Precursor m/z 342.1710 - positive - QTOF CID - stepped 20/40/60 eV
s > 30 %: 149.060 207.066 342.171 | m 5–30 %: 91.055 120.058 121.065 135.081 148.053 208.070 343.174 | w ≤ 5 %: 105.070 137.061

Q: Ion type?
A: [M+H]+
Q: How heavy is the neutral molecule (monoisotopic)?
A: 341.1627
Q: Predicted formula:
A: C20H23NO4
Q: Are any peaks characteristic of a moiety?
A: 91.055 = benzyl/tropylium
Q: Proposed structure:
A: CCc1cccc(C)c1NC(=O)c1cc(C)c(OCC(=O)O)c(C)c1
Q: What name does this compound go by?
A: 2-{4-[(2-ethyl-6-methylphenyl)carbamoyl]-2,6-dimethylphenoxy}acetic acid
